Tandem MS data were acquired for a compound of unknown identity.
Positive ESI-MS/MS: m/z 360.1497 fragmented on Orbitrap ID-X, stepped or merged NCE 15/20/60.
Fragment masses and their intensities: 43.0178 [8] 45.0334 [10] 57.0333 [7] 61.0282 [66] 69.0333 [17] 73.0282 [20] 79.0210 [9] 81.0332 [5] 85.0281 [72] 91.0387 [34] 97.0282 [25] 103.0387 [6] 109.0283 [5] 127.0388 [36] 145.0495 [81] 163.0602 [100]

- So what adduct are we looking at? [M+NH4]+
- Exact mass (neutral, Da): 342.1162
- Proposed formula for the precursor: C12H26NO11+
- Can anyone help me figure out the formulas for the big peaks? 163.0602 C6H11O5+, 145.0495 C6H9O4+, 85.0281 C4H5O2+
- Give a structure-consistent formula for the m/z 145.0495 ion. C6H9O4+
- What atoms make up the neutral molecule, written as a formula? C12H22O11
- What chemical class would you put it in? Lipids and lipid-like molecules > Fatty Acyls > Fatty acyl glycosides
- What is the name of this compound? Melibiose, pure
- What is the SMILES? O=CC(O)C(O)C(O)C(O)COC1OC(CO)C(O)C(O)C1O
